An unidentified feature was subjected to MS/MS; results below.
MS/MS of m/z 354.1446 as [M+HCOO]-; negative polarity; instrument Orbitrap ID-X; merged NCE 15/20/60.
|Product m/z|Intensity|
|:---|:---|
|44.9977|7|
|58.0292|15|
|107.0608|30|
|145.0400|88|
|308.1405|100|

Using [M+HCOO]-, the arithmetic 354.1446 - 44.9982 gives 309.1464 Da for M.
Formula: C18H19N3O2, -4.3 ppm, RDBE 11 (one of 14 candidates at 5 ppm).
Fragments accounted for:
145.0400 C8H5N2O-, loss of C11H15NO3
107.0608 C6H7N2-, loss of C13H13NO4
58.0292 C2H4NO-, loss of C17H16N2O3
Substructure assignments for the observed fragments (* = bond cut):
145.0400 *C1Nc2ccccc2NC1=O
107.0608 *Nc1ccccc1N*
Confirmed: O=C(CC1Nc2ccccc2NC1=O)NCCc1ccccc1 (C18H19N3O2).
